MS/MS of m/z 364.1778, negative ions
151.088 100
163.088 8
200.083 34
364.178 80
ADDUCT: [M-H]-
NEUTRAL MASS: 365.1852
FORMULA: C20H23N5O2
GROUPS: amide; benzene ring; imidazole; pyrazole
SMILES: O=C(NCC1CCCOC1c1cn[nH]c1)c1cccc(Cn2ccnc2)c1
INSTRUMENT: Bruker timsTOF Pro 2
COLLISION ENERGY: 20 eV
CCS: 189.1
